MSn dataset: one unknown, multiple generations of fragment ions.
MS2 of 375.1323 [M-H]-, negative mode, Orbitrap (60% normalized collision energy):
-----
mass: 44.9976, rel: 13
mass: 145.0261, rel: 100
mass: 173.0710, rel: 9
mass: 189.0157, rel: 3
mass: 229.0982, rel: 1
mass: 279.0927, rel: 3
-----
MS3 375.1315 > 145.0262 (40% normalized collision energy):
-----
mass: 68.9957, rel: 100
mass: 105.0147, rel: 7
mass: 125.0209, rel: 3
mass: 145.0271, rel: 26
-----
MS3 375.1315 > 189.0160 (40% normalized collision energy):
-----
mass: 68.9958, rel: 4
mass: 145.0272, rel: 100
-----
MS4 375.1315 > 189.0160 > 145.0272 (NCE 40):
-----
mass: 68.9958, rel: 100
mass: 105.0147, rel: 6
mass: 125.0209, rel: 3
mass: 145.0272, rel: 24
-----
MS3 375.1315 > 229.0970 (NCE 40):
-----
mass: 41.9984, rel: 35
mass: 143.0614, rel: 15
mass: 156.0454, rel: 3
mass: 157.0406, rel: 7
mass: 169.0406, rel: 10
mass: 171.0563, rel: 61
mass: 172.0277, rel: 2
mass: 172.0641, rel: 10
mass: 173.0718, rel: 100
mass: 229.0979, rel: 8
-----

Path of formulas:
C20H18F3N2O2- -(C13H14N2O2)-> C7H4F3-
C20H18F3N2O2- -(C7H5F3)-> C13H13N2O2-
1. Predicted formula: C20H19F3N2O2
2. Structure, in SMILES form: CCC(=O)N1CCCc2ccc(NC(=O)c3ccccc3C(F)(F)F)cc21
